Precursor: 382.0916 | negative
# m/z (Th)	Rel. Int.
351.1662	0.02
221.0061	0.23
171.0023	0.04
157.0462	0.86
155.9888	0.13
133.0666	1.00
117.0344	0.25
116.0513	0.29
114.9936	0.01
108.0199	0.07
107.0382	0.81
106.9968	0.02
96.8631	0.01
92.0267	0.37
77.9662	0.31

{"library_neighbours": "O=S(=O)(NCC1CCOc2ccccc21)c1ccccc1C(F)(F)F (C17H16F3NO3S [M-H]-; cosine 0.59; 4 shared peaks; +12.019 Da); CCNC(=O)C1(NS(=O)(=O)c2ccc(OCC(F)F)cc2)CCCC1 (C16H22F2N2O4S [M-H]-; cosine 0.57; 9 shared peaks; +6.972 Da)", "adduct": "[M-H]-", "formula": "C18H19F2NO4S", "fragments": "117.0344 C8H5O-, 92.0267 C6H4O-, 77.9662 NO2S-", "groups": "sulfonamide, benzene ring", "smiles": "O=S(=O)(NCC1CCOc2ccccc21)c1ccc(OCC(F)F)cc1", "name": "4-(2,2-difluoroethoxy)-N-[(3,4-dihydro-2H-1-benzopyran-4-yl)methyl]benzene-1-sulfonamide", "instrument": "Bruker timsTOF Pro 2", "collision_energy": "60 eV", "ccs": "198.6"}
